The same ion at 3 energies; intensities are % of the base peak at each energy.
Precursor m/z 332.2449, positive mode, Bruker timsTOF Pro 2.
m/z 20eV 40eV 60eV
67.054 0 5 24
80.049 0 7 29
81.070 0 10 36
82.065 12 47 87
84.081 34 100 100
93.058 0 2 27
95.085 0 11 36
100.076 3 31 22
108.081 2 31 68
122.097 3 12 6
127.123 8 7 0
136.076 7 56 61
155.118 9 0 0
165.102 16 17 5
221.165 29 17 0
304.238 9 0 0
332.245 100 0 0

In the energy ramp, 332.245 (C18H30N5O+) starts as the base peak and 84.081 (C5H10N+) ends as it.
ADDUCT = [M+H]+
FRAGMENTS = 136.076 C8H10NO+, 122.097 C8H12N+, 108.081 C7H10N+, 100.076 C5H10NO+, 95.085 C7H11+, 84.081 C5H10N+, 82.065 C5H8N+, 81.070 C6H9+
FORMULA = C18H29N5O
SMILES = Cc1c(C(=O)NCCC2CC3CCC2C3)nnn1C1CCNCC1
